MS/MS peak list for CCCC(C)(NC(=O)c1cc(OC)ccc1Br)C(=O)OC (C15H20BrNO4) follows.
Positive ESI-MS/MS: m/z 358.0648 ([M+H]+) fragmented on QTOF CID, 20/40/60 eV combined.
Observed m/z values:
(212.955,1000) = C8H6BrO2+
(78.047,251) = C6H6+
(169.936,225) = C6H3BrO+
(184.960,222) = C7H6BrO+
(298.044,201) = C13H17BrNO2+
